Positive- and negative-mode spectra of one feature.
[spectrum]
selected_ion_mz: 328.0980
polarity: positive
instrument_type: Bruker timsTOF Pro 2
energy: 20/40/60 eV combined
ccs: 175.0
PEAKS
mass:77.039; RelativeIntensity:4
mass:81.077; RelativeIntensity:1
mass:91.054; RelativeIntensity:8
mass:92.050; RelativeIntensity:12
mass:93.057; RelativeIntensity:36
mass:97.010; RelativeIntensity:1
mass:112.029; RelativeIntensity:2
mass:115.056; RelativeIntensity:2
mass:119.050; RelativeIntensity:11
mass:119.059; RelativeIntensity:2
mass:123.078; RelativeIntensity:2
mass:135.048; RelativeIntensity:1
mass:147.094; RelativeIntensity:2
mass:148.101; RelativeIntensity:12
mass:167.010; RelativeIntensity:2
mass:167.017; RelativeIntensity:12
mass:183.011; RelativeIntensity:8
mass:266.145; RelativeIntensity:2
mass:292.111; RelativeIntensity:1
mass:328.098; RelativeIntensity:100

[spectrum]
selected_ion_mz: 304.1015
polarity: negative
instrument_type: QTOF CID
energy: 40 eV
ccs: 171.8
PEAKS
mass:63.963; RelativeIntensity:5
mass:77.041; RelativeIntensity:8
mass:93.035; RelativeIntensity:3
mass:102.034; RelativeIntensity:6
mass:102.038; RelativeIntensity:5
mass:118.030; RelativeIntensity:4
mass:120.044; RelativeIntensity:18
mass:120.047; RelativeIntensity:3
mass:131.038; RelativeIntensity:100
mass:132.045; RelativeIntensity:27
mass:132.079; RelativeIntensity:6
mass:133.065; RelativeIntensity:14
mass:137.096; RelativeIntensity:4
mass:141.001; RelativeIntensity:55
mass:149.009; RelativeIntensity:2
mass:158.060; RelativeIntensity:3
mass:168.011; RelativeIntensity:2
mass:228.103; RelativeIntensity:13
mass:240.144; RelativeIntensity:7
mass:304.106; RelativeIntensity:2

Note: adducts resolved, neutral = 305.1088 from 328.0980 as [M+Na]+; 305.1088 from 304.1015 as [M-H]-.
{"formula": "C16H19NO3S", "fragments": "from the [M+Na]+ precursor, 167.017 C8H7O2S+; 119.050 C8H7O+; 93.057 C6H7N+; 92.050 C6H6N+; 91.054 C7H7+", "smiles": "O=C(NC1CCS(=O)(=O)c2ccccc21)C1CC=CCC1"}
